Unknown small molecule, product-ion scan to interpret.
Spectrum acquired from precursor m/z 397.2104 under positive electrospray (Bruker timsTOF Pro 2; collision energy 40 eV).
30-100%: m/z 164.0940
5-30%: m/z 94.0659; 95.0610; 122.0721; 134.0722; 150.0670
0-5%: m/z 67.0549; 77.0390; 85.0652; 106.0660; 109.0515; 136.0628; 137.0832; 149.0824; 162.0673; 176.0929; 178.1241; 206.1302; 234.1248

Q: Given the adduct [M+H]+, what is the neutral mass? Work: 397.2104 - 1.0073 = 396.2031 Da.
Elemental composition C19H24N8O2 (+2.3 ppm, RDBE 12), picked from 75 formulas within 10 ppm.
Breaking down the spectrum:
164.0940 C7H10N5+, loss of C12H15N3O2
150.0670 C7H8N3O+, loss of C12H17N5O
134.0722 C7H8N3+, loss of C12H17N5O2
122.0721 C6H8N3+, loss of C13H17N5O2
95.0610 C5H7N2+, loss of C14H18N6O2
Hence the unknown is CCNc1cnc(-c2noc(C3CCc4nnn(C5CCOCC5)c4C3)n2)cn1, corresponding to C19H24N8O2.
